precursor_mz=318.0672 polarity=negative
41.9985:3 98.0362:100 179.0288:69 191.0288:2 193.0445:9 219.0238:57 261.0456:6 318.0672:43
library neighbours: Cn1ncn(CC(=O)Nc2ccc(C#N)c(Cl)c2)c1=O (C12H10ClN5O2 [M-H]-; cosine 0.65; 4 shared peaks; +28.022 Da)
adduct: [M-H]-
neutral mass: 319.0739
formula: C13H13N5O3S
fragments: 219.0238 C10H7N2O2S-, 193.0445 C9H9N2OS-, 179.0288 C8H7N2OS-, 98.0362 C3H4N3O-, 41.9985 CNO-
diagnostic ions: 41.9985 = cyanate
smiles: C(C(=O)Nc1nc(C)no1)n1cnc2sc(C)c(C)c2c1=O
instrument: Orbitrap ID-X
collision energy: NCE 30%
